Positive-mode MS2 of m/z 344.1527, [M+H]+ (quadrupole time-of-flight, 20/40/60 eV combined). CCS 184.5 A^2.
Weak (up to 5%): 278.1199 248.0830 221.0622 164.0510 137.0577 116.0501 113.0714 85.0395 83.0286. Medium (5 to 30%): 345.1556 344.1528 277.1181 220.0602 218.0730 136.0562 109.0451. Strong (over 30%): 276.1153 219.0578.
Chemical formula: C17H18FN5O2. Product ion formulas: 276.1153 C14H15FN3O2+, 219.0578 C11H8FN2O2+, 218.0730 C11H9FN3O+, 109.0451 C7H6F+. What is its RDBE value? 11. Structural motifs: amide, benzene ring, imidazole, pyrazole, aryl fluoride. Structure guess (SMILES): Cc1ccc(F)c(-n2cc(O)c(C(=O)NCCCn3ccnc3)n2)c1. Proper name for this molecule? 1-(2-fluoro-5-methylphenyl)-4-hydroxy-N-[3-(1H-imidazol-1-yl)propyl]-1H-pyrazole-3-carboxamide.
